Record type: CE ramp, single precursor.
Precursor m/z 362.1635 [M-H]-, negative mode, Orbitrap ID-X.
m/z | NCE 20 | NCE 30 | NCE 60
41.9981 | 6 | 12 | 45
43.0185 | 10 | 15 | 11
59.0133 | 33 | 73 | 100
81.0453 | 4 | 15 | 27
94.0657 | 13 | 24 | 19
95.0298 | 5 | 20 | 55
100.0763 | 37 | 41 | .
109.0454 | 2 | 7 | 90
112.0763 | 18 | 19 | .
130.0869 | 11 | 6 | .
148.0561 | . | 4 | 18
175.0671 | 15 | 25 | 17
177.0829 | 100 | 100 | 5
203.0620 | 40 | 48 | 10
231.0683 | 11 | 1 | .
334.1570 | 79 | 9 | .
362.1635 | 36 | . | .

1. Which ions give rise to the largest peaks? 231.0683 C11H8FN4O-; 175.0671 C10H8FN2-; 130.0869 C6H12NO2-; 112.0763 C6H10NO-; 109.0454 C7H6F-; 100.0763 C5H10NO-; 95.0298 C6H4F-; 94.0657 C6H8N-
2. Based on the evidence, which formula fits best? C17H22FN5O3
3. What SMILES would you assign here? Cc1c(NC(=O)N2CC(C)OC(CO)C2)nnn1Cc1cccc(F)c1
